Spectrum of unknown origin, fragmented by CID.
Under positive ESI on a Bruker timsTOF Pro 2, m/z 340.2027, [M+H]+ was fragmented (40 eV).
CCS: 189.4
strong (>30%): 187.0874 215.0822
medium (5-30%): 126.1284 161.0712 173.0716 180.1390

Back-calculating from [M+H]+, 340.2027 - 1.0073 yields a neutral mass of 339.1954 Da.
Searched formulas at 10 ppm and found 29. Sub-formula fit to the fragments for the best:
C20H25N3O2 +2.2 ppm, 100%
C10H26FN9OS -3.2 ppm, 61%
C10H23F2N9O2 +3.4 ppm, 87%
C13H22FN9O +6.7 ppm, 74%
Note: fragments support C20H25N3O2 best. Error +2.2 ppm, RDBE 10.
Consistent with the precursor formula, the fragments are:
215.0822 C12H11N2O2+, loss of C8H15N
187.0874 C11H11N2O+, loss of C9H15NO
180.1390 C11H18NO+, loss of C9H8N2O
173.0716 C10H9N2O+, loss of C10H17NO
161.0712 C9H9N2O+, loss of C11H17NO
126.1284 C8H16N+, loss of C12H10N2O2
The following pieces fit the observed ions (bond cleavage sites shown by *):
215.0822 *C(=O)CCCc1nc2ccccc2c(=O)[nH]1
187.0874 *CCCc1nc2ccccc2c(=O)[nH]1
180.1390 *CCC(=O)N1CCC(CC2CC2)C1
173.0716 *CCc1nc2ccccc2c(=O)[nH]1
Hence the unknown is c12ccccc1c(=O)[nH]c(CCCC(=O)N1CCC(CC3CC3)C1)n2, corresponding to C20H25N3O2.
